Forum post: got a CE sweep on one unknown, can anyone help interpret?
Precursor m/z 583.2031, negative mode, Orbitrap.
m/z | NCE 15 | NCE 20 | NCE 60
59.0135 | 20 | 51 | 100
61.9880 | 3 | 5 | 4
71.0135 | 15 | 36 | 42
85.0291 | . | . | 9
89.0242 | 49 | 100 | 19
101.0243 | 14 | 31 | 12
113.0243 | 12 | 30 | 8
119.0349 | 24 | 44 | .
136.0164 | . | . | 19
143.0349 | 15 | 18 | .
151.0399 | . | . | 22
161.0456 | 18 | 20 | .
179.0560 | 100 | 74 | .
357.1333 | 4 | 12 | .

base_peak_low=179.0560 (C6H11O6-); base_peak_high=59.0135 (C2H3O2-)
Adduct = [M+HCOO]-
Formula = C26H34O12
Class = Lignans, neolignans and related compounds / Lignan glycosides
Smiles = COc1cc(C2OCC(C(OC3OC(CO)C(O)C(O)C3O)c3ccc(O)c(OC)c3)C2CO)ccc1O
Name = Tanegoside (Not validated)
